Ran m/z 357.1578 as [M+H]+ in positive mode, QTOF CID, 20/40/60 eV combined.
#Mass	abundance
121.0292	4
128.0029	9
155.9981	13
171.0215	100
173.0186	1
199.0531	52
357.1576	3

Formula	C17H25ClN2O4
Smiles	CCOc1c(Cl)cc(CN2CCCC2(COC)C(N)=O)cc1OC
